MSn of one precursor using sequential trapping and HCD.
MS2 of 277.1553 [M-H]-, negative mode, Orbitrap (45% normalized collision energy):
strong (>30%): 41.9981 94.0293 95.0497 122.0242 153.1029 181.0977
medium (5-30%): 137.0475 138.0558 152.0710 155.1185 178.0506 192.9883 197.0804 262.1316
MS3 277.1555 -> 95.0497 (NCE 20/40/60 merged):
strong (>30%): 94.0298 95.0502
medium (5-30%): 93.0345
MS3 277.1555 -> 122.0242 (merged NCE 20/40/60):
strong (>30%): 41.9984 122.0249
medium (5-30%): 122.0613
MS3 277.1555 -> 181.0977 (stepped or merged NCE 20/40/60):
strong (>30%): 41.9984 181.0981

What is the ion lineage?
C15H21N2O3- -(C9H14N2O2)-> C6H7O-
C15H21N2O3- -(C9H17NO)-> C6H4NO2-
C15H21N2O3- -(C6H8O)-> C9H13N2O2-
FORMULA	C15H22N2O3
SMILES	C1CCCCC1NC(=O)CNC(=O)c1c(C)coc1C
